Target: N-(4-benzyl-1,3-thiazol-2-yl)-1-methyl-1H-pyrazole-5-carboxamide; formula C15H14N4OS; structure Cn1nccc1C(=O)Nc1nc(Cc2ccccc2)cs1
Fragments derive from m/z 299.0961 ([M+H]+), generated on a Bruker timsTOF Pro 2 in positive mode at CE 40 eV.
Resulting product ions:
Ion m/z,I(rel),label
109.040,999,C5H5N2O+
138.997,190,C5H3N2OS+
281.086,33,C15H13N4S+
217.043,26,C11H9N2OS+
Ion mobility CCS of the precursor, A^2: 169.8
